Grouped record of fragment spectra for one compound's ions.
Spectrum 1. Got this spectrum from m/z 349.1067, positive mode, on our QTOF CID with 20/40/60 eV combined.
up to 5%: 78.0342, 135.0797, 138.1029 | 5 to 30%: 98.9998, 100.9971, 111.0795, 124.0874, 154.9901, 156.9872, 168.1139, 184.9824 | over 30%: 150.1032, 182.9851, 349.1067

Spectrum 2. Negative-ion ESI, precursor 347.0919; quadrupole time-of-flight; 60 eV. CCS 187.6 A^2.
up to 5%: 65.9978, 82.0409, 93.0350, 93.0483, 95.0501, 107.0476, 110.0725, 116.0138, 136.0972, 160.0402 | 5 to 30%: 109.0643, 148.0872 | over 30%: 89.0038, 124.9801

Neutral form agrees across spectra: 348.0994 from 349.1067 as [M+H]+, 348.0992 from 347.0919 as [M-H]-.
{"formula": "C16H17ClN4O3", "fragments": "from the [M-H]- precursor, 148.0872 C8H10N3-; 124.9801 C6H2ClO-; 110.0725 C5H8N3-; 95.0501 C6H7O-; 89.0038 C6HO-", "name": "7-chloro-N-{3-ethyl-5H,6H,7H,8H-[1,2,4]triazolo[4,3-a]pyridin-6-yl}-1,3-dioxaindane-5-carboxamide", "smiles": "c1(CC)nnc2n1CC(NC(=O)c1cc(Cl)c3c(c1)OCO3)CC2"}
